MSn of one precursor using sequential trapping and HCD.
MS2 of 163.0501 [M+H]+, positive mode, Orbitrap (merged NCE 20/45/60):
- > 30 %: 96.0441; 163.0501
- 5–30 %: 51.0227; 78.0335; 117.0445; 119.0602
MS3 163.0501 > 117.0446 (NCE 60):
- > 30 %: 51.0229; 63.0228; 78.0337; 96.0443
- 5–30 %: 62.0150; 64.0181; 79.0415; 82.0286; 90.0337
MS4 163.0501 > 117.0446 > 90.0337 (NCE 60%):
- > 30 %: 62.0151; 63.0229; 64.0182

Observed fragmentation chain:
C8H7N2O2+ -(CH2O2)-> C7H5N2+ -(CHN)-> C6H4N+
Q: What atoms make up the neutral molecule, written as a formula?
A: C8H6N2O2
Q: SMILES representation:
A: O=C(O)c1cccc2nccn12
